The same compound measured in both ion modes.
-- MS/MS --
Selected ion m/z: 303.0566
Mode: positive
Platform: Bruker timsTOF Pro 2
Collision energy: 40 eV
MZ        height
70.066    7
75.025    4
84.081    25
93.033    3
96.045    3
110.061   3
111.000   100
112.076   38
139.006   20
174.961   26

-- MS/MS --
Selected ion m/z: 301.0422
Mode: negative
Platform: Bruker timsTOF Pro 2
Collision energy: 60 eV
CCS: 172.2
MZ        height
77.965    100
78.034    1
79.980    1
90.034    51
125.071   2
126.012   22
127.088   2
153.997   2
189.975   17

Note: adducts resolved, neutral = 302.0493 from 303.0566 as [M+H]+, 302.0495 from 301.0422 as [M-H]-.
From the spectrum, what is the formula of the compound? C12H15ClN2O3S
Formula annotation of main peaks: from the [M-H]- precursor, 189.975 C6H5ClNO2S-; 77.965 NO2S-
In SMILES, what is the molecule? CC1NC(=O)CCC1NS(=O)(=O)c1ccccc1Cl
